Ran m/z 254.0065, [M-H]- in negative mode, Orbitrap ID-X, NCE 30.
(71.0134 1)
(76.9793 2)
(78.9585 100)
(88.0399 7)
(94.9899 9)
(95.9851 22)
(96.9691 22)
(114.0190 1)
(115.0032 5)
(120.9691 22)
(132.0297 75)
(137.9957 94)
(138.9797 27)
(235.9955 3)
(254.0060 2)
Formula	C6H10NO8P
Fragments	137.9957 C2H5NO4P-; 132.0297 C4H6NO4-; 120.9691 C2H2O4P-; 96.9691 H2O4P-; 78.9585 O3P-
Class	Carboxylic acids and derivatives / Amino acids, peptides, and analogues
Np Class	Amino acids and Peptides > Small peptides > Dipeptides
Smiles	O=C(O)CC(NC(=O)CP(=O)(O)O)C(=O)O
Name	Sparfosic acid
Reported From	Arabidopsis thaliana
